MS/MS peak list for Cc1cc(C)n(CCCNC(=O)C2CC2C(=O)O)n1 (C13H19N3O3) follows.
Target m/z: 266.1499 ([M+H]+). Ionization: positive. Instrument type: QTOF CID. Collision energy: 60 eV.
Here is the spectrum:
# Abundant [>30%]
113.0235 [C5H5O3+] / 85.0286 [C4H5O2+] / 109.0764 [C6H9N2+]
# Less abundant [5-30%]
71.0132 [C3H3O2+] / 137.1079 [C8H13N2+] / 95.0131 [C5H3O2+] / 97.0761 [C5H9N2+] / 67.0182 [C4H3O+]
# Low abundance [<5%]
96.0448 [C5H6NO+] / 124.0763 [C7H10NO+] / 80.0500 [C5H6N+] / 79.0546 / 68.0499 [C4H6N+] / 94.0293 [C5H4NO+] / 124.0396 [C6H6NO2+]
CCS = 165.0
